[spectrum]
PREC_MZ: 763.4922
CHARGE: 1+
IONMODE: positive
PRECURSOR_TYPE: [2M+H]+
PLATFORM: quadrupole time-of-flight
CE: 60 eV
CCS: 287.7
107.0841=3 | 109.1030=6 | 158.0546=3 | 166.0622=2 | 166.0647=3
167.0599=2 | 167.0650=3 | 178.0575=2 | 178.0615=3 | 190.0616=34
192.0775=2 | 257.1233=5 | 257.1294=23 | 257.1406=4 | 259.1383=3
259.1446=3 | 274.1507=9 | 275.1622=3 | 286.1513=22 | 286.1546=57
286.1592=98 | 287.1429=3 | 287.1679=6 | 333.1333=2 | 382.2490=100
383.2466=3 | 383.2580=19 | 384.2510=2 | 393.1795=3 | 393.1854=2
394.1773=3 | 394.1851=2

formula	C23H31N3O2
smiles	O=C(c1cncc(C(=O)N2CCC23CCCCC3)c1)N1CCC12CCCCC2
